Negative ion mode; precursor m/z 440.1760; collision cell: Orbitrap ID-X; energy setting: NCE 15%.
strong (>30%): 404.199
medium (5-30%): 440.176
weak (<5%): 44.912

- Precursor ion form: [M+Cl]-
- Anyone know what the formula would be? C21H28FN3O4
- Key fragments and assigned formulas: 404.199 C21H27FN3O4-
- Identify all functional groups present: amide; imide; alcohol; urea; benzene ring; aryl fluoride
- Any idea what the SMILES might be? c1cc(F)ccc1C(O)C(C)NC(=O)CN1C(=O)NC2(CC(C)CC(C)C2)C1=O
